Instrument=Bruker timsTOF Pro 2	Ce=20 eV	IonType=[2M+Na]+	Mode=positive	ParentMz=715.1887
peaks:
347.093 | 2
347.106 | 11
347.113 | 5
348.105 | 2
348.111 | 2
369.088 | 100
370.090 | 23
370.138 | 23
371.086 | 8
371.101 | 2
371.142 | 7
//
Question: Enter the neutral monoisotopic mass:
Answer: 346.0987
Question: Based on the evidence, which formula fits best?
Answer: C17H18N2O4S
Question: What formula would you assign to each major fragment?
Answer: 369.088 C17H18N2NaO4S+
